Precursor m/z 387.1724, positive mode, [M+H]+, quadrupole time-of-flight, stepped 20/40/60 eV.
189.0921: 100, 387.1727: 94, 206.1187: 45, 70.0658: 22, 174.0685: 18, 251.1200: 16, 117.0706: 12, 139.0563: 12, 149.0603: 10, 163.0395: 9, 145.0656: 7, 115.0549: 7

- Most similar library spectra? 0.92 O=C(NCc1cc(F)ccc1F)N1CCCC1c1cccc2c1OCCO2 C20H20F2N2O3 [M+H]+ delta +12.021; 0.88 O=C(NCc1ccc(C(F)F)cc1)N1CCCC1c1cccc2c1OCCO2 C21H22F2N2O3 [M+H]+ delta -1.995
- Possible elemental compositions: C17H30F3O2PS (-1.3 ppm), C21H23FN2O4 (+2.4 ppm), C11H27N6O7P (-7.1 ppm); 106 CHNOPSFCl formulas within 10 ppm
- Give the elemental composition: C21H23FN2O4
- Peak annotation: 251.1200 C13H16FN2O2+; 139.0563 C8H8FO+; 70.0658 C4H8N+
- Which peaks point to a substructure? 70.0658 = pyrrolinium (proline/pyrrolidine immonium)
- Structure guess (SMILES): COc1cc(F)cc(CNC(=O)N2CCCC2c2cccc3c2OCCO3)c1
- Name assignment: 2-(2,3-dihydro-1,4-benzodioxin-5-yl)-N-[(3-fluoro-5-methoxyphenyl)methyl]pyrrolidine-1-carboxamide
